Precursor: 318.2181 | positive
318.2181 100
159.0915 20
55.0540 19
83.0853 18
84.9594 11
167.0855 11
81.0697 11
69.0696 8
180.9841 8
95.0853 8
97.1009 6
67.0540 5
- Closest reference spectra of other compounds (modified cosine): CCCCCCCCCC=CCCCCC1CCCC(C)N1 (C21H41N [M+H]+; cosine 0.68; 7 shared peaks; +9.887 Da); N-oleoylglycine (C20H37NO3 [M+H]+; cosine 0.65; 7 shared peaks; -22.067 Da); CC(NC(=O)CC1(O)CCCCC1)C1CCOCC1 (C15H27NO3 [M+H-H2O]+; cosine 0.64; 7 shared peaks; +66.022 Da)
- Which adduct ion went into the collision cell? [M+H]+
- Formulas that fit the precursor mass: C11H27N9S (-0.6 ppm), C18H27N3O2 (+1.6 ppm), C15H28FN3O3 (-2.0 ppm), C17H32ClNO2 (-4.2 ppm), C13H28ClN7 (+4.3 ppm); 7 CHNOPSFCl formulas within 5 ppm
- What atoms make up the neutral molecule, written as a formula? C18H27N3O2
- Which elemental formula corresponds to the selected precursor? C18H28N3O2+
- MS2 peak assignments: 159.0915 C10H11N2+; 83.0853 C6H11+; 81.0697 C6H9+; 69.0696 C5H9+; 55.0540 C4H7+
- Enter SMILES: CCCCC1CCC(c2nc(C#N)c(N3CCOCC3)o2)CC1
- Exam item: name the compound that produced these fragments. 2-(4-butylcyclohexyl)-5-(4-morpholinyl)-1,3-oxazole-4-carbonitrile
- Instrument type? Orbitrap ID-X
- Which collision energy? stepped or merged NCE 20/45/60
